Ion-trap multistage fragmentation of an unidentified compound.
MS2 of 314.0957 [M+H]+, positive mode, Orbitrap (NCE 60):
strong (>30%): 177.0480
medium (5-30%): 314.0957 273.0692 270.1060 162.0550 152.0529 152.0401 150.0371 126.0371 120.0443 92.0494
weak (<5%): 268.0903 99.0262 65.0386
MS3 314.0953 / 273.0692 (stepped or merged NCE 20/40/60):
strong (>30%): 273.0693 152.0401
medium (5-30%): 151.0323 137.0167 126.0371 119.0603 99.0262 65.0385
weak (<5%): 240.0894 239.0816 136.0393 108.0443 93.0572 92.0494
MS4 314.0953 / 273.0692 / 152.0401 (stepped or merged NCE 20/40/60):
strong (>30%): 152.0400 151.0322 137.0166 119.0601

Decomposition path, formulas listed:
C16H16N3O2S+, minus C2H3N gives C14H13N2O2S+
{"formula": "C16H15N3O2S", "smiles": "c1(Nc2ccc(C(=O)O)cc2)nc(C)nc2sc(C)c(C)c12"}
